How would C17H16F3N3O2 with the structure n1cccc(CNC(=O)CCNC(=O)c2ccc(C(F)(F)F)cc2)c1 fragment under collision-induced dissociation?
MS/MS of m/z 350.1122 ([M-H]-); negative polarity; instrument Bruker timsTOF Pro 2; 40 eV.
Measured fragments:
78.0346 282, 106.0667 999
133.0409 68, 145.0257 173
149.0727 463, 161.0719 351
188.0338 807
Ion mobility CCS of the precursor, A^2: 178.7
